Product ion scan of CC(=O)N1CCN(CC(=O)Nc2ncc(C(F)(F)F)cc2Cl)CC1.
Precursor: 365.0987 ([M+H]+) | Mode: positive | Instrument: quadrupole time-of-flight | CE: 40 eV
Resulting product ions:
141.103: 100 / 99.092: 100 / 237.005: 31 / 112.076: 24 / 209.010: 13 / 86.060: 13 / 70.065: 7 / 82.065: 5 / 98.084: 3 / 127.087: 3 / 84.068: 3 / 169.097: 2
CCS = 185.2
